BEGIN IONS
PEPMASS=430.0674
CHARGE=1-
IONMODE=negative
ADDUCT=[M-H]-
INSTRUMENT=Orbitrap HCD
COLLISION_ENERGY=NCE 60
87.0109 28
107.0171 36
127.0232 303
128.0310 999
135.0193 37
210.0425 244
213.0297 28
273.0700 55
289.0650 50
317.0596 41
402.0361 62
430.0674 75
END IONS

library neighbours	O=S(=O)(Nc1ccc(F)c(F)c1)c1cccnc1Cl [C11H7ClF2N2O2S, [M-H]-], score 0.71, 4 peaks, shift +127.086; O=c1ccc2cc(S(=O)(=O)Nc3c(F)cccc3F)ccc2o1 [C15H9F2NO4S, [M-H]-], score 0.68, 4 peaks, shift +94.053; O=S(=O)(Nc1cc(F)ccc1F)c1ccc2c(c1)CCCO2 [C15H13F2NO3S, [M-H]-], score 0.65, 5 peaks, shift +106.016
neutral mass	431.0751
formula	C20H15F2N3O4S
precursor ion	C20H14F2N3O4S-
fragments	402.0361 C18H10F2N3O4S-, 289.0650 C14H13N2O3S-, 128.0310 C6H4F2N-
neutral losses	C2H4 (ethylene) to 402.0361
groups	lactam; aniline nitrogen; sulfonamide; benzene ring; pyridine; aryl fluoride
smiles	CCN1C(=O)c2cc(S(=O)(=O)Nc3cc(F)ccc3F)ccc2Oc2cccnc21
